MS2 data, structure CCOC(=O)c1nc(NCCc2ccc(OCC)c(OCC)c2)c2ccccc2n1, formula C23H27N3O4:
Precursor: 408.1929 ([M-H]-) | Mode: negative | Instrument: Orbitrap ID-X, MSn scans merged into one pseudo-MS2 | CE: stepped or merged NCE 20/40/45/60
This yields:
peak_list = [
    (41.014,10),
    (93.035,18),
    (117.046,70),
    (121.030,32),
    (144.057,100,"C8H6N3-"),
    (188.047,6,"C9H6N3O2-"),
    (216.078,33,"C11H10N3O2-"),
    (408.193,19,"C23H26N3O4-")
]
